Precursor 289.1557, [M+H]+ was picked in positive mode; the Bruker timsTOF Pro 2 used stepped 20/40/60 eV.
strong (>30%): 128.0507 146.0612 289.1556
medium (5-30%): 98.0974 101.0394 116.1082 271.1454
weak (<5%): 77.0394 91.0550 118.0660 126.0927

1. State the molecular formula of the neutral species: C16H20N2O3
2. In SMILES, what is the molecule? CC1CN(C(=O)C2CC(=O)Nc3ccccc32)CCC1O
